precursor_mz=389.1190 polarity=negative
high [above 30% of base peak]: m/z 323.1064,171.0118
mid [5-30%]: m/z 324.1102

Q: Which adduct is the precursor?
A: [M+HCOO]-
Q: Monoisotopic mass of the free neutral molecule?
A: 344.1206
Q: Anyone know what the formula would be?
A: C15H21FN2O4S
Q: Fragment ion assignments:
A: 323.1064 C15H19N2O4S-
Q: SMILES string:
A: CNC(=O)CC1(O)CCCN(S(=O)(=O)c2c(C)cccc2F)C1
Q: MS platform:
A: Bruker timsTOF Pro 2
Q: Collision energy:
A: 20 eV
Q: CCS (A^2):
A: 189.8
